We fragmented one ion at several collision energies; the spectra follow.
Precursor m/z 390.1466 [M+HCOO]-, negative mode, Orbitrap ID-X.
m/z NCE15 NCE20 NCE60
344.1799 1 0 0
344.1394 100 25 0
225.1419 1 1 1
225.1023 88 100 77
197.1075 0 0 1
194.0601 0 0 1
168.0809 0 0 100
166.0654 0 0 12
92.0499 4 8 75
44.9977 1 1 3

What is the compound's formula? C21H19N3O2
Identify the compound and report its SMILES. CN(C(=O)c1cccc(NC(=O)Nc2ccccc2)c1)c1ccccc1
Identify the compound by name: 3-[(anilinocarbonyl)amino]-N-methyl-N-phenylbenzamide
